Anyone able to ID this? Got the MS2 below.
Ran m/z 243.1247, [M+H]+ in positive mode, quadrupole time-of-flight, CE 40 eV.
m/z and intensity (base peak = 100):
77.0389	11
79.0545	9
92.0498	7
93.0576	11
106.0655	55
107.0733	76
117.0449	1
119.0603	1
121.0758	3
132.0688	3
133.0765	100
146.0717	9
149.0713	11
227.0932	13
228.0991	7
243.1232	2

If [M+H]+ is correct, the neutral compound is 243.1247 - 1.0073 = 242.1174 Da.
Exam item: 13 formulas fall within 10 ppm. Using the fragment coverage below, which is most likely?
C5H16ClFN8 +1.5 ppm, 94%
C10H15FN4O2 -2.0 ppm, 89%
C13H14N4O +2.7 ppm, 97%
C11H19N2O2P -4.1 ppm, 89%
Final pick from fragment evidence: C13H14N4O, at +2.7 ppm, RDBE 9.
Sub-formulas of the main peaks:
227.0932 C12H11N4O+, loss of CH4
107.0733 C7H9N+, loss of C6H6N3O
106.0655 C7H8N+, loss of C6H7N3O
93.0576 C6H7N+, loss of C7H8N3O
77.0389 C6H5+, loss of C7H10N4O
Interpreted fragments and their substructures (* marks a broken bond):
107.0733 *Cc1ccc(C)nc1
106.0655 *Cc1ccc(C)nc1
93.0576 *c1ccc(C)nc1
Conclusion: 2-methyl-2-{3-[(6-methylpyridin-3-yl)methyl]-1,2,4-oxadiazol-5-yl}propanenitrile, C13H14N4O, Cc1ccc(Cc2noc(C(C)(C)C#N)n2)cn1.
